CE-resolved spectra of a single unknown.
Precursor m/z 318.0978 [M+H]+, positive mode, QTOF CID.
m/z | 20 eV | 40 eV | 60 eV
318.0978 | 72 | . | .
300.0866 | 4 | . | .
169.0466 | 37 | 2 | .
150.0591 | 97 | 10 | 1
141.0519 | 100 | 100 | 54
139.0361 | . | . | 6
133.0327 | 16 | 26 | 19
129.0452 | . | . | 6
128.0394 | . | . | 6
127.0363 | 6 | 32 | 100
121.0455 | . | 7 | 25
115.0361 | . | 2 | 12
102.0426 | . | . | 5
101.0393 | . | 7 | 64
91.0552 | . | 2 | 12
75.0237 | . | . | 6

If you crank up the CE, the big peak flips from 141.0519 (C8H7F2+) to 127.0363 (C7H5F2+).
{"formula": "C14H17F2NO3S", "smiles": "O=C(CCc1ccc(F)c(F)c1)NCC1CCS(=O)(=O)C1"}
